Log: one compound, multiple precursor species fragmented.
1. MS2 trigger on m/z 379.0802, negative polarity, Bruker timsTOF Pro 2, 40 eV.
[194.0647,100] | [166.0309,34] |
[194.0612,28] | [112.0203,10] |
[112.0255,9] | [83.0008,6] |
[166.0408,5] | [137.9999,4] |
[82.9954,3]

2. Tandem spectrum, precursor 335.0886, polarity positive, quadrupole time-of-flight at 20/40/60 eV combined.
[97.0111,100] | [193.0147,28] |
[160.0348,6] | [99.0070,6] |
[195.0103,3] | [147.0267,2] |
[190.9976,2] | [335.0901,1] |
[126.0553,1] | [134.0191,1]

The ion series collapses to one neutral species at 334.0820 from 379.0802 as [M+HCOO]-, 334.0813 from 335.0886 as [M+H]+.
{"formula": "C16H18N2O2S2", "fragments": "from the [M+H]+ precursor, 97.0111 C5H5S+", "smiles": "C1CC(C(=O)NCc2ccsc2)(C(=O)NCc2ccsc2)C1"}
